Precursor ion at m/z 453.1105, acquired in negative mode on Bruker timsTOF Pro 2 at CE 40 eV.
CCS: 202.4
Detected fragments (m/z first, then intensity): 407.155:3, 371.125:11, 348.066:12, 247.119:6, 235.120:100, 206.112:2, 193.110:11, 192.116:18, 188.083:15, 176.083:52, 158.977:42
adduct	[M+HCOO]-
neutral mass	408.1120
formula	C19H22Cl2N4O2
fragments	348.066 C17H16Cl2N3O-, 235.120 C11H15N4O2-, 188.083 C10H10N3O-, 176.083 C9H10N3O-, 158.977 C7H5Cl2-
smiles	CC(=O)NCC1CCn2ncc(C(=O)NCCc3ccc(Cl)cc3Cl)c2C1
